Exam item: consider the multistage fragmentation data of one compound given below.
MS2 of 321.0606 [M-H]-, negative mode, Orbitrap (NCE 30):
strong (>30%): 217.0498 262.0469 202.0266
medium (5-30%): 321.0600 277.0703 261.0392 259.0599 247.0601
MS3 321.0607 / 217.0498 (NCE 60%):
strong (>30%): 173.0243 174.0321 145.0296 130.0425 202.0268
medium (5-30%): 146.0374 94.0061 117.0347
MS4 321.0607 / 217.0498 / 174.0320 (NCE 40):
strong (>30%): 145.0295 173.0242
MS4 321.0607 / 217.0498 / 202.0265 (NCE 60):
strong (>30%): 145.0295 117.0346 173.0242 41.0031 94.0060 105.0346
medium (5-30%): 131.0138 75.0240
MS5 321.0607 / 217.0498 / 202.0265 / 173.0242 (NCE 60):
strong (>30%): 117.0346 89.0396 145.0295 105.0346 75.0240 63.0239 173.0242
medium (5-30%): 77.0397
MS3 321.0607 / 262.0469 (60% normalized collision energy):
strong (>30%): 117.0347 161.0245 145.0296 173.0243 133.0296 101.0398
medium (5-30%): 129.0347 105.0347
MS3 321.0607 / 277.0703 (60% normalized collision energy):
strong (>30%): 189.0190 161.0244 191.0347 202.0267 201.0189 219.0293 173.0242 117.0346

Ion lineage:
C15H13O8-, minus C3H4O4 gives C12H9O4-, minus C2H3O gives C10H6O3-
C15H13O8-, minus C3H4O4 gives C12H9O4-, minus CH3 gives C11H6O4-, minus CHO gives C10H5O3-
C15H13O8-, minus C2H3O2 gives C13H10O6-
C15H13O8-, minus CO2 gives C14H13O6-
Question: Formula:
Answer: C15H14O8
Question: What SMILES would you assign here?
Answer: COC(=O)c1c(O)c(O)cc2oc3c(c(=O)c12)COC(C)(O)C3
